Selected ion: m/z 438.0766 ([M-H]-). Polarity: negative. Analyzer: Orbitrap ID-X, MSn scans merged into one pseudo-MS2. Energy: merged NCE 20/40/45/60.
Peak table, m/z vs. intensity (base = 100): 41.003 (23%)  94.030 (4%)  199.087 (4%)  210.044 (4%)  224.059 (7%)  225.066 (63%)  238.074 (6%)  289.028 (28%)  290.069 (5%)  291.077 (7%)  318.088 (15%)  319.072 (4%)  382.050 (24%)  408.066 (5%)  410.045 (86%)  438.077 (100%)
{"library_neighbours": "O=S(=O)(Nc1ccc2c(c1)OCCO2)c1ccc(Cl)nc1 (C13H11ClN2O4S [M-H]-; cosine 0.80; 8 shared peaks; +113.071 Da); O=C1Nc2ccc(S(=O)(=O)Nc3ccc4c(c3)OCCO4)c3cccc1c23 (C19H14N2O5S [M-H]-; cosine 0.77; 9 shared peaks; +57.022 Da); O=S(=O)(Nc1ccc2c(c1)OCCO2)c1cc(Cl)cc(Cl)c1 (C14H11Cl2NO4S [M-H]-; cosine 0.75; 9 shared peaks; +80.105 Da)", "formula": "C21H17N3O6S", "groups": "lactam; aniline nitrogen; sulfonamide; benzene ring; pyridine", "smiles": "CN1C(=O)c2cc(S(=O)(=O)Nc3ccc4c(c3)OCCO4)ccc2Oc2cccnc21"}
